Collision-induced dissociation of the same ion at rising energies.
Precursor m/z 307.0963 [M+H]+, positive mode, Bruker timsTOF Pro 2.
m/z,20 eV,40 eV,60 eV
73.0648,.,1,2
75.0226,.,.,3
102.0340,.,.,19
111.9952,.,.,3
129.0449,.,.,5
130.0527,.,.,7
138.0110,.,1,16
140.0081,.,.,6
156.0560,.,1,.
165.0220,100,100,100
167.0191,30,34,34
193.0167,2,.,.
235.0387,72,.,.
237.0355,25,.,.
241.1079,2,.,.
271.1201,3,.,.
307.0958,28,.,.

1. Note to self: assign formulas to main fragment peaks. 235.0387 C10H8ClN4O+; 165.0220 C8H6ClN2+; 102.0340 C7H4N+
2. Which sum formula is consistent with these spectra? C14H15ClN4O2
3. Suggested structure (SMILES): COC(C)(C)c1noc(Cc2c[nH]c3nccc(Cl)c23)n1
